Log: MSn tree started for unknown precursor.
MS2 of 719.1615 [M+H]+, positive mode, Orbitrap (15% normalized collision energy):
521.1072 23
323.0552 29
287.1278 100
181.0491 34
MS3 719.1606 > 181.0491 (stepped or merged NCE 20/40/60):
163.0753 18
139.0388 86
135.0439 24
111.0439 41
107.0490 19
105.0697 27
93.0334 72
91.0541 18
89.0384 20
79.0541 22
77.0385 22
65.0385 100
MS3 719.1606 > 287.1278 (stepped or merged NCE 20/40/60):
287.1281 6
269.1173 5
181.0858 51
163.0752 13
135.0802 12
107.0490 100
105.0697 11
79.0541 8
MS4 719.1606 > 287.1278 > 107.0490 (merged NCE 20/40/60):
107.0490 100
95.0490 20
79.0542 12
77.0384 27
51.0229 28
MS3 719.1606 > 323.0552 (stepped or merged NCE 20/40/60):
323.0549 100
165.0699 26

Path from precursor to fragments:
C36H31O16+ -(C27H22O12)-> C9H9O4+
C36H31O16+ -(C18H20O10)-> C18H11O6+
Best-fit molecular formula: C36H30O16. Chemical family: 2-arylbenzofuran flavonoids. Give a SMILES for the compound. O=C(C=Cc1ccc(O)c2c1C(C(=O)OC(Cc1ccc(O)c(O)c1)C(=O)O)C(c1ccc(O)c(O)c1)O2)OC(Cc1ccc(O)c(O)c1)C(=O)O. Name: Salvianolic acid B.
